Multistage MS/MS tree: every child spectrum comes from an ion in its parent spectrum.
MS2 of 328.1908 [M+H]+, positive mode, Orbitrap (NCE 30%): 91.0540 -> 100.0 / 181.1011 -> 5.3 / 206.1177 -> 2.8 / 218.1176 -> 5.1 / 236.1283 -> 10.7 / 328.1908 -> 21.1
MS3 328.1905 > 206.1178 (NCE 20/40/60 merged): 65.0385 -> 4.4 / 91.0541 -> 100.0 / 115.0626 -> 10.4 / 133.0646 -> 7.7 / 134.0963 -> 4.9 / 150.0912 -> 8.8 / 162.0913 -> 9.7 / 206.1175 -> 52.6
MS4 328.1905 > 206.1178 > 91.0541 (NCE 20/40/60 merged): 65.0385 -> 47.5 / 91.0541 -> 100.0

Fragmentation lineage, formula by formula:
C20H26NO3+ -(C8H10O)-> C12H16NO2+ -(C5H9NO2)-> C7H7+
Question: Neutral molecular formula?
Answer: C20H25NO3
Question: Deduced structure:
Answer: OCC1CN(Cc2ccccc2)CC(COCc2ccccc2)O1
Question: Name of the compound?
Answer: ((2R,6S)-4-benzyl-6-(benzyloxymethyl)morpholin-2-yl)methanol
